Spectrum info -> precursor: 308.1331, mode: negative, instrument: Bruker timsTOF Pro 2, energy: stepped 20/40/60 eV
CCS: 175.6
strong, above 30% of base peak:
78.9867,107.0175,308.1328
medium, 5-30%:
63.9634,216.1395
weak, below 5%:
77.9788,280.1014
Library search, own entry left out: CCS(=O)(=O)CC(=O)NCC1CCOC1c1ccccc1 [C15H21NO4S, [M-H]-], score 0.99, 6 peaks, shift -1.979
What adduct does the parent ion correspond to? [M-H]-
Formula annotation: C16H23NO3S
Can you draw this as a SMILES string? CCS(=O)(=O)CC(=O)NC(c1ccccc1)C1CCCC1
